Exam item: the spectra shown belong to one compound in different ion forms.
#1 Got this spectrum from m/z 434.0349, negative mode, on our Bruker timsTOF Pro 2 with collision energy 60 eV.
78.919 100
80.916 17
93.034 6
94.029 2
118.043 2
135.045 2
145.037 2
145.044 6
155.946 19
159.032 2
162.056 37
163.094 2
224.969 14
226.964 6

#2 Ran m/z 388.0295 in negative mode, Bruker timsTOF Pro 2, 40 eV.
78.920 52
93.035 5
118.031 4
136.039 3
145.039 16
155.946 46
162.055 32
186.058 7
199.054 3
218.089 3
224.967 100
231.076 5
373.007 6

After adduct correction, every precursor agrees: 389.0367 from 434.0349 as [M+HCOO]-; 389.0368 from 388.0295 as [M-H]-.
1. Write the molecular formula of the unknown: C17H16BrN3O3
2. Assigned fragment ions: from the [M-H]- precursor, 224.967 C8H6BrN2O-; 186.058 C11H8NO2-; 162.055 C9H8NO2-; 155.946 C5H3BrN-; 78.920 Br-
3. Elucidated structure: O=C(c1cccc(O)c1)N1CCN(C(=O)c2cncc(Br)c2)CC1
